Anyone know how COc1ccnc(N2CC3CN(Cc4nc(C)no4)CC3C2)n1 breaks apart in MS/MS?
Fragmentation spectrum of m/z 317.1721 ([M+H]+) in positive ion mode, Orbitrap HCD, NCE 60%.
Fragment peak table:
58.0651	100	C3H8N+
152.0819	17	C7H10N3O+
128.0497	12
146.0603	5
190.0977	4	C10H12N3O+
109.0397	4	C5H5N2O+
94.0652	2	C6H8N+
138.0663	2	C6H8N3O+
